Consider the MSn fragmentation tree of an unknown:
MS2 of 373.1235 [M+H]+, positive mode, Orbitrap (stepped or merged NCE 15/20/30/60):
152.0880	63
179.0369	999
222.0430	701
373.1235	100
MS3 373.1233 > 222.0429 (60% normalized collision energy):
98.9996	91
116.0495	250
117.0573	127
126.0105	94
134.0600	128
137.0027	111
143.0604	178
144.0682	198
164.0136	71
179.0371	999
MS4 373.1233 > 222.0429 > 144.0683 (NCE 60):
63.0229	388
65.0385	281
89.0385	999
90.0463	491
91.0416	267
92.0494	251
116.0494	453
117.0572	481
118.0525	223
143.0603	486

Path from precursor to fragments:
C16H20ClF2N4O2+ -(C6H11F2NO)-> C10H9ClN3O+ -(CHClNO)-> C9H8N2+
What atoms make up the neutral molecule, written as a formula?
C16H19ClF2N4O2
Structure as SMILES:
Cn1c(CNC(=O)N2CCC(F)(F)C(CO)C2)nc2cccc(Cl)c21
Identity:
N-[(7-chloro-1-methyl-1H-1,3-benzodiazol-2-yl)methyl]-4,4-difluoro-3-(hydroxymethyl)piperidine-1-carboxamide
